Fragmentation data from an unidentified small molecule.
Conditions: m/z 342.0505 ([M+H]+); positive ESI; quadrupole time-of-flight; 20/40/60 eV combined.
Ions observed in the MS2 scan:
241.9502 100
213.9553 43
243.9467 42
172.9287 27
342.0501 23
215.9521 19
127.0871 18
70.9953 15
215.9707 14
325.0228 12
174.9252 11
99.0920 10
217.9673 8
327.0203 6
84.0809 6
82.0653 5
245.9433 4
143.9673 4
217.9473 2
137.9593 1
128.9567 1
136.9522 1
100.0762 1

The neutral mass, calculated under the [M+H]+ assumption, is 342.0505 - 1.0073 = 341.0432 Da.
Formula: C14H16ClN3OS2, +2.6 ppm, RDBE 8 (one of 108 candidates at 10 ppm).
Fragment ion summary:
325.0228 C14H14ClN2OS2+, loss of ammonia (H3N)
241.9502 C9H5ClNOS2+, loss of C5H12N2
215.9707 C8H7ClNS2+, loss of C6H10N2O
213.9553 C8H5ClNS2+, loss of C6H12N2O
127.0871 C6H11N2O+, loss of C8H6ClNS2
Product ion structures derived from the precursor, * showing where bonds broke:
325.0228 *C1CCCN(C(=O)c2sc(-c3ccc(Cl)s3)nc2C)C1
241.9502 *C(=O)c1sc(-c2ccc(Cl)s2)nc1C
215.9707 *c1sc(-c2ccc(Cl)s2)nc1C
213.9553 *c1sc(-c2ccc(Cl)s2)nc1C
Spectrum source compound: Cc1nc(-c2ccc(Cl)s2)sc1C(=O)N1CCCC(N)C1, C14H16ClN3OS2.
